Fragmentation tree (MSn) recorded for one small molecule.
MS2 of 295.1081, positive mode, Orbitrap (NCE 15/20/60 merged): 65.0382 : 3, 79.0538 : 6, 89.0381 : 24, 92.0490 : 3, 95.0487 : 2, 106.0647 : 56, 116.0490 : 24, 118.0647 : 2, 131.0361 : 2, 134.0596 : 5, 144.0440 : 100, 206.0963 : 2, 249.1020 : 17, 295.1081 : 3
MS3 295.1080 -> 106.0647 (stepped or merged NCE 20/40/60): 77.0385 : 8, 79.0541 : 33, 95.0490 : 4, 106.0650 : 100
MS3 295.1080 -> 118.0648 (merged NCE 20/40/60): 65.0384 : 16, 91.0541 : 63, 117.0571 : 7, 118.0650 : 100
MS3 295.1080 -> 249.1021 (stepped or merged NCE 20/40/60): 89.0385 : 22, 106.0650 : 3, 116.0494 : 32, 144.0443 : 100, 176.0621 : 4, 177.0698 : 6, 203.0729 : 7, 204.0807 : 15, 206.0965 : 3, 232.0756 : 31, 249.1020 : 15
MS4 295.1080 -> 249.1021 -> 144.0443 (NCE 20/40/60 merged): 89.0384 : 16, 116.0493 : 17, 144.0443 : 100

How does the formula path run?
C17H15N2O3+ -(C10H7NO3)-> C7H8N+
C17H15N2O3+ -(C9H7NO3)-> C8H8N+
C17H15N2O3+ -(CH2O2)-> C16H13N2O+ -(C7H7N)-> C9H6NO+
- Ionization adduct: [M+H]+
- Anyone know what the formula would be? C17H14N2O3
- Can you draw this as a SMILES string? OC(=O)C(NC(=O)c1cc2ccccc2[nH]1)c1ccccc1
